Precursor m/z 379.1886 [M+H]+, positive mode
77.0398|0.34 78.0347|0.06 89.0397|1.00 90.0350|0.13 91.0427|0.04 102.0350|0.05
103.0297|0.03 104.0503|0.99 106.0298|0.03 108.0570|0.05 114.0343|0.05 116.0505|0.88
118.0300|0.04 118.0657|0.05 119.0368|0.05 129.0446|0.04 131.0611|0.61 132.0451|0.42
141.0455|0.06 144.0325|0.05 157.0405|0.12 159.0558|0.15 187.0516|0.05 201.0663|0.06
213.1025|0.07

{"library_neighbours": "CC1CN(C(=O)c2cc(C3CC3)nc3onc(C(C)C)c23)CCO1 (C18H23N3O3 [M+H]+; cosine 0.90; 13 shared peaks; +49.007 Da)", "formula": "C20H22N6O2", "rdbe": "13", "smiles": "Cn1cc(-c2noc(-c3cc(C4CC4)nc4onc(CC(C)(C)C)c34)n2)cn1", "instrument": "Bruker timsTOF Pro 2", "collision_energy": "60 eV", "ccs": "198.2"}
